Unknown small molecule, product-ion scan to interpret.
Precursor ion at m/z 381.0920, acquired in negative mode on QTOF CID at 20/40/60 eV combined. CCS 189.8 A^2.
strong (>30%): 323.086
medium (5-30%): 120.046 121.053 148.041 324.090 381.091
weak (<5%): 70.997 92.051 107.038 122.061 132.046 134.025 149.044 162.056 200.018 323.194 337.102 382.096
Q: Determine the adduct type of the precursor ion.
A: [M-H]-
Q: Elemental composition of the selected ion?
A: C20H17N2O4S-
Q: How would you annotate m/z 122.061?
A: C7H8NO-
Q: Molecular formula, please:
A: C20H18N2O4S
Q: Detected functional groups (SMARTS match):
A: carboxylic acid, amide, benzene ring, thiazole
Q: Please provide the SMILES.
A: c1ccccc1-c1nc(CC(=O)Nc2ccc(OCC(=O)O)cc2C)cs1
